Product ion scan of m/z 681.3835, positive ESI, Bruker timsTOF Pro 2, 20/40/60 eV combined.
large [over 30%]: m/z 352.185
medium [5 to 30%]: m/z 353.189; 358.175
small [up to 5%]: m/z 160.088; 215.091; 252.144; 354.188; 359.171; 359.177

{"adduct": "[2M+Na]+", "formula": "C16H23N7O", "smiles": "CCc1nc2n(n1)CCCC2NC(=O)Nc1ccc(N(C)C)nc1"}
